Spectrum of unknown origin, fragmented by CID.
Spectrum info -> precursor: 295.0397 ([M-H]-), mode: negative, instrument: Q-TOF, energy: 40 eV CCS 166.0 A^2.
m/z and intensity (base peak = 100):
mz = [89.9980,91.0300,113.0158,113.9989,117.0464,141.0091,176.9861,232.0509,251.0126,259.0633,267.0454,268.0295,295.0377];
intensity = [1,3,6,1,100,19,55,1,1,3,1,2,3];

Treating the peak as [M-H]- leaves a neutral of 295.0397 + 1.0073 = 296.0470 Da.
formula_candidates=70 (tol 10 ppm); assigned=C15H9ClN4O; error=+1.6 ppm; rdbe=13
Going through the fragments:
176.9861 C8H2ClN2O-, loss of C7H6N2
141.0091 C8HN2O-, loss of C7H7ClN2
117.0464 C7H5N2-, loss of C8H3ClN2O
113.0158 C6H6Cl-, loss of C9H2N4O
Which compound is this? N-(4-chloro-3-cyanophenyl)imidazo[1,2-a]pyridine-6-carboxamide, C15H9ClN4O, SMILES N#Cc1cc(NC(=O)c2ccc3nccn3c2)ccc1Cl.
